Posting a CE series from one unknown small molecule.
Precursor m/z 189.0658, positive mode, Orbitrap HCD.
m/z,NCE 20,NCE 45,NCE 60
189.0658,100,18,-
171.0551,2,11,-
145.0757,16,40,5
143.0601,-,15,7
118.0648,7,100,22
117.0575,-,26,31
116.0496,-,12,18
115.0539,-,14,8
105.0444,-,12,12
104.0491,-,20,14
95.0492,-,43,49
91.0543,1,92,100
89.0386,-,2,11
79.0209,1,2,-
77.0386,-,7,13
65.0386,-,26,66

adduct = [M+H]+
fragments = 171.0551 C10H7N2O+, 145.0757 C9H9N2+, 143.0601 C9H7N2+, 95.0492 C6H7O+, 89.0386 C7H5+, 77.0386 C6H5+
formula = C10H8N2O2
name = 4-(1H-Pyrazol-1-yl)benzoic acid
smiles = c1(C(=O)O)ccc(-n2cccn2)cc1
